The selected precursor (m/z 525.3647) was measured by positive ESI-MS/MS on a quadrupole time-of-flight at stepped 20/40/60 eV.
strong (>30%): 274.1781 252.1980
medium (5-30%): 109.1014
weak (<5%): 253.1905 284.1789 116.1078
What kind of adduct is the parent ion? [2M+Na]+. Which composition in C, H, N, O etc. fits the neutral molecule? C15H25NO2. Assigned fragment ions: 274.1781 C15H25NNaO2+, 116.1078 C6H14NO+, 109.1014 C8H13+. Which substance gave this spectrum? N-(oxepan-4-yl)bicyclo[2.2.2]octane-2-carboxamide. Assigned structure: N(C(=O)C1CC2CCC1CC2)C1CCCOCC1.
